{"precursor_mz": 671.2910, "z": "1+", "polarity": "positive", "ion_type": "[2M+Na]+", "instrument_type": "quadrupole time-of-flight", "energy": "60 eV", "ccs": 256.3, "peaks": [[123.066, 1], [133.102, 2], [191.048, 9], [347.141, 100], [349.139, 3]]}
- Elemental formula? C16H24N2O3S
- For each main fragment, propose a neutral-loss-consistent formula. 191.048 C6H11N2O3S+
- Give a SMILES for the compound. N1CCCCC(NS(=O)(=O)c2c(C)c(C)cc(C)c2C)C1=O
- So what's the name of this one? 2,3,5,6-tetramethyl-N-(2-oxoazepan-3-yl)benzene-1-sulfonamide
